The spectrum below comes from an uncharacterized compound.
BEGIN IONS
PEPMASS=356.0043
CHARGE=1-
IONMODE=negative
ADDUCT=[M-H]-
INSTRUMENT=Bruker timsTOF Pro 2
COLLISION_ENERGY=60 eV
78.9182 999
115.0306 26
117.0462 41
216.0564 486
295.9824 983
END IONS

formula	C16H12BrN3O2
name	N-[5-bromo-2-(3-hydroxyquinoxalin-2-yl)phenyl]acetamide
smiles	c1cc(Br)cc(NC(C)=O)c1-c1nc2ccccc2nc1O
